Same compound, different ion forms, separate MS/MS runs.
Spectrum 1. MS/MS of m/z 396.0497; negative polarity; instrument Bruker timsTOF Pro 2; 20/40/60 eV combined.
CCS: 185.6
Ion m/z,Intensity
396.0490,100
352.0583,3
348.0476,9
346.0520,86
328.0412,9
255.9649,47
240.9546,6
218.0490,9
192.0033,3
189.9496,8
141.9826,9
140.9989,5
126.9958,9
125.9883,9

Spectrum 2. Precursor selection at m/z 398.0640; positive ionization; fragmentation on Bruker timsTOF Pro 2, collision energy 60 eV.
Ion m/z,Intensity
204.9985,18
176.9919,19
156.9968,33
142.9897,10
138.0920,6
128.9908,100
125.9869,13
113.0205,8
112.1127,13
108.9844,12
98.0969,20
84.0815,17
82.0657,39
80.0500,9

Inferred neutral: 397.0570 from 396.0497 as [M-H]-, 397.0567 from 398.0640 as [M+H]+
formula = C15H18ClF2NO5S
fragments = from the [M+H]+ precursor, 176.9919 C7H4ClF2O+, 128.9908 C6H3ClF+, 98.0969 C6H12N+, 84.0815 C5H10N+, 82.0657 C5H8N+
smiles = O=C(O)CCC1CCN(S(=O)(=O)c2ccc(OC(F)F)c(Cl)c2)CC1
name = 3-{1-[3-chloro-4-(difluoromethoxy)benzenesulfonyl]piperidin-4-yl}propanoic acid
